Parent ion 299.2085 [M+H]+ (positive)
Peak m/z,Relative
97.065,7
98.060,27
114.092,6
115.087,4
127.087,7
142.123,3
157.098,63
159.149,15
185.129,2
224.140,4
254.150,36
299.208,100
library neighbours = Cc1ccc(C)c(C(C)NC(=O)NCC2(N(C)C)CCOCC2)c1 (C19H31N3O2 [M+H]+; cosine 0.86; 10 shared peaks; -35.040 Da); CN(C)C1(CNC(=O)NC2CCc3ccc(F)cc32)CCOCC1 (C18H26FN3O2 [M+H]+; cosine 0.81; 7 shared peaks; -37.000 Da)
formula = C14H26N4O3
precursor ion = C14H27N4O3+
fragments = 254.150 C12H20N3O3+, 157.098 C7H13N2O2+, 98.060 C5H8NO+
smiles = CN1CC(NC(=O)NCC2(N(C)C)CCOCC2)CC1=O
instrument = Bruker timsTOF Pro 2
collision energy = 20 eV
ccs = 171.4
